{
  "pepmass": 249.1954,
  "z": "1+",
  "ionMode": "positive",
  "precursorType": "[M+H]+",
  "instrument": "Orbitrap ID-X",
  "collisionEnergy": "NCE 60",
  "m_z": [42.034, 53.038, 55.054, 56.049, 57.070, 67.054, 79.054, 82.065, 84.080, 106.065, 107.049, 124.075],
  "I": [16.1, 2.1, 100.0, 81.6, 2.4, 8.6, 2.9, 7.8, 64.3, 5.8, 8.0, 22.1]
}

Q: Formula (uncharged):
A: C15H24N2O
Q: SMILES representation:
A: Cc1cc(N)c(OC(C)C)cc1C1CCNCC1
